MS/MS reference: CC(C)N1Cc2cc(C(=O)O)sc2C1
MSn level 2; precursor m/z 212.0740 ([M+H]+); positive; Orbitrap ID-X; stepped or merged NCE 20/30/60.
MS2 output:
strong (>30%): 155.0159 [C7H7O2S+]
medium (5-30%): 65.0383 [C5H5+] 67.0540 [C5H7+] 99.0261 [C5H7S+] 127.0211 [C6H7OS+] 212.0738 [C10H14NO2S+]
weak (<5%): 41.0385 [C3H5+] 43.0541 [C3H7+] 44.9792 58.0649 [C3H8N+] 77.0383 78.0462 85.0104 [C4H5S+] 95.0490 109.0105 [C6H5S+] 111.0261 [C6H7S+] 137.0055 [C7H5OS+]
